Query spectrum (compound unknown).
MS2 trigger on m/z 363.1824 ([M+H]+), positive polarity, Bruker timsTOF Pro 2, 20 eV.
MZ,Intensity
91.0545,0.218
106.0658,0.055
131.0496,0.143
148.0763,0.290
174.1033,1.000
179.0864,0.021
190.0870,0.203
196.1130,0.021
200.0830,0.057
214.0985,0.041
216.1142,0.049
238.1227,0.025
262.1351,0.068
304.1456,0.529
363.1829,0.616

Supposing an [M+H]+ ion, M works out to 363.1824 - 1.0073 = 362.1751 Da.
formula_candidates=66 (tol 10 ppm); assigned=C21H22N4O2; error=+2.3 ppm; rdbe=13
Fragments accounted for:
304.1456 C19H18N3O+, loss of C2H5NO
190.0870 C11H12NO2+, loss of C10H11N3
174.1033 C10H12N3+, loss of C11H11NO2
148.0763 C9H10NO+, loss of C12H13N3O
91.0545 C7H7+, loss of C14H16N4O2; benzyl/tropylium
This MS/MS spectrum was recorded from CC(=O)NC(CC(=O)Nc1ccnn1Cc1ccccc1)c1ccccc1, which has the formula C21H22N4O2.
